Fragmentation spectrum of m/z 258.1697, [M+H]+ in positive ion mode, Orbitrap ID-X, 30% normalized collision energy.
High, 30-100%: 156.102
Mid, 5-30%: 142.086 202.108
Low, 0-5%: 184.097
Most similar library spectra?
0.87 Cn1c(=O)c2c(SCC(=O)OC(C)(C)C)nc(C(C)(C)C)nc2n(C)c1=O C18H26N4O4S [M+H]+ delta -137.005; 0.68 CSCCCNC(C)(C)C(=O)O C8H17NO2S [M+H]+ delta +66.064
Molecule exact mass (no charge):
257.1627
Formula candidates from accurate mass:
C13H23NO4 (-1.1 ppm), C14H24FNS (+4.2 ppm)
What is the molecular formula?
C13H23NO4
Which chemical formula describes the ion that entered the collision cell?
C13H24NO4+
Major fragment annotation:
202.108 C9H16NO4+, 184.097 C9H14NO3+, 156.102 C8H14NO2+, 142.086 C7H12NO2+
Substructures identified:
ester, methoxy, carbamate, piperidine
Assigned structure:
CC(C)(C)OC(=O)N1CCCC(C)(C(=O)OC)C1
